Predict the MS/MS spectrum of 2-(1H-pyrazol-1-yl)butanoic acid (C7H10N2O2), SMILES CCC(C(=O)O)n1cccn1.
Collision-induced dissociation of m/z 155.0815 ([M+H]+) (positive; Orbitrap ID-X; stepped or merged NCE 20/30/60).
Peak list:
41.0385	7	C3H5+
42.0337	3
43.0177	2	C2H3O+
45.0333	5	C2H5O+
69.0444	22	C3H5N2+
81.0444	20	C4H5N2+
99.0550	3	C4H7N2O+
109.0757	100	C6H9N2+
155.0815	13	C7H11N2O2+
